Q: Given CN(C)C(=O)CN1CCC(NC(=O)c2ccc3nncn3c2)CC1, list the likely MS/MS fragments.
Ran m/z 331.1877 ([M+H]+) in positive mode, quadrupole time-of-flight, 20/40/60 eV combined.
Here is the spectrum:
BIG PEAKS:
146.035 / 215.094 / 258.136 / 331.189
MID-SIZE PEAKS:
119.026
SMALL PEAKS:
91.030 / 96.082 / 118.040 / 187.098 / 198.067
